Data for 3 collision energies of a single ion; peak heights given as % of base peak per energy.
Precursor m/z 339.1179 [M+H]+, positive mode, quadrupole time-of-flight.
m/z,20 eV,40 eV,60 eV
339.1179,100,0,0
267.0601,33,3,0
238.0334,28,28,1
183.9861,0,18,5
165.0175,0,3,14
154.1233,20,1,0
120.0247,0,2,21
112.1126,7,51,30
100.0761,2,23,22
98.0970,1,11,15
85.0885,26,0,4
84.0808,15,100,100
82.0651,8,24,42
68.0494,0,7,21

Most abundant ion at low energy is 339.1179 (C16H20FN2O3S+); at high energy it is 84.0808 (C5H10N+).
Formula	C16H19FN2O3S
Smiles	N#Cc1cc(F)ccc1S(=O)(=O)N1CCC(OC2CCC2)CC1
